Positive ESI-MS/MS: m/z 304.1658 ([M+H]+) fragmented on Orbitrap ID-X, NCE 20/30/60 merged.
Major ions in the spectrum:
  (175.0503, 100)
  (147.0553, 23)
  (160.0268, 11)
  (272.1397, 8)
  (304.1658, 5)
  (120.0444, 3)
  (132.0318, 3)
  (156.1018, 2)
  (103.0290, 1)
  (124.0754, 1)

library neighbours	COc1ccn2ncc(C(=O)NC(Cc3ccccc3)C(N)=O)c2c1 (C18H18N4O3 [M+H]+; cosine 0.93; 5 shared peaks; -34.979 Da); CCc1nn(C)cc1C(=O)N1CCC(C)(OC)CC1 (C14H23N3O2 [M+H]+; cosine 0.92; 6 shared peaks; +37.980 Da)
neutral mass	303.1583
formula	C16H21N3O3
fragments	272.1397 C15H18N3O2+, 175.0503 C9H7N2O2+, 160.0268 C8H4N2O2+, 147.0553 C8H7N2O+
smiles	COc1ccc2c(C(=O)N3CCCC(C)(OC)C3)cnn2c1
